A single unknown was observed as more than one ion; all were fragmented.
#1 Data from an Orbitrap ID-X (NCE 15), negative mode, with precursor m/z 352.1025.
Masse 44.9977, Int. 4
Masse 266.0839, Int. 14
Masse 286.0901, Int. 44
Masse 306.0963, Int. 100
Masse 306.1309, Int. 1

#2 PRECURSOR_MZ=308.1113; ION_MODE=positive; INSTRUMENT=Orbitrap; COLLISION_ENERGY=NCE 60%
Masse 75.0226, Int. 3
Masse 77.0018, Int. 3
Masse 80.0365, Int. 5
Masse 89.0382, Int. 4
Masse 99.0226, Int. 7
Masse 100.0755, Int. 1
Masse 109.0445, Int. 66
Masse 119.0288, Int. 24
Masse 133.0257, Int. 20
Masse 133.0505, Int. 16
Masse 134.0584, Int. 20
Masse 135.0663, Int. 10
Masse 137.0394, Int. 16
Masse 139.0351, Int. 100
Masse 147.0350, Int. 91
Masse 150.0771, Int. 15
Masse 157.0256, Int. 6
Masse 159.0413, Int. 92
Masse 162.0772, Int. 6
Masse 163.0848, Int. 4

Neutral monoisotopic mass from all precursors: 307.1043 from 352.1025 as [M+HCOO]-; 307.1040 from 308.1113 as [M+H]+.
Assigned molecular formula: C14H12F3N5. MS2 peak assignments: from the [M+H]+ precursor, 159.0413 C8H6F3+; 139.0351 C8H5F2+; 133.0257 C6H4F3+; 119.0288 C8H4F+; 109.0445 C7H6F+. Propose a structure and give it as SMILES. c1(F)c(CCNc2ncnc3c2cnn3C)ccc(F)c1F.
